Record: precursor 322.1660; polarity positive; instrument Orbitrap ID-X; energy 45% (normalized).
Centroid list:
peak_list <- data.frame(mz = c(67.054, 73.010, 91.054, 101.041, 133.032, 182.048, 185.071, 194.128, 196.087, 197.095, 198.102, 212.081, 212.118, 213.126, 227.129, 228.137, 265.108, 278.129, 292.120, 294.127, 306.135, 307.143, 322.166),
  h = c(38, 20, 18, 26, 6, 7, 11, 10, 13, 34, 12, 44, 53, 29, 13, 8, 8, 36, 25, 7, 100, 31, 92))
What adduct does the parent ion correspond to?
[M+H]+
Predicted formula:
C18H19N5O
How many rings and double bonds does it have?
12
Compound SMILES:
Cc1ccc(Oc2ccc(Nc3cc(C(C)C)ncn3)cc2)nn1
